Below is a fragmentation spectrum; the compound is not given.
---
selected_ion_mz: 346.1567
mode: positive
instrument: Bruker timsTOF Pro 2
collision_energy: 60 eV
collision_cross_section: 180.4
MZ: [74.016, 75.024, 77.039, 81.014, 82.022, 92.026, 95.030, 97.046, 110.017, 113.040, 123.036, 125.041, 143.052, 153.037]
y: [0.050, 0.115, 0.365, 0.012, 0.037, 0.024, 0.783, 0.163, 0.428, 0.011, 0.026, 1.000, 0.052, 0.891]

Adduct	[M+H]+
Formula	C18H20FN3O3
Smiles	COc1cc(C(=O)N2CCCC(c3noc(C4CC4)n3)C2)ccc1F
